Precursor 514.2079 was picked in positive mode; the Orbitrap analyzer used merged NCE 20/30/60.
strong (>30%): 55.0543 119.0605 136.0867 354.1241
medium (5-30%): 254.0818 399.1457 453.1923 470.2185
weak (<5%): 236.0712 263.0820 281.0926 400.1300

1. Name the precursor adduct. [M+H]+
2. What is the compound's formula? C28H27N5O5
3. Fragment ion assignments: 354.1241 C22H16N3O2+; 136.0867 C7H10N3+; 119.0605 C7H7N2+
4. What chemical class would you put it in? Benzene and substituted derivatives / Anilides
5. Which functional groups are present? carboxylic acid, amide, methoxy, benzene ring, pyridine
6. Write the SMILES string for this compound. c1(NC(=O)c2cc(C=C)c(OC)cc2-c2ccc(C(=O)NCC3CC3)nc2C(=O)O)ccc(C(=N)N)cc1
7. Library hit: Avoralstat
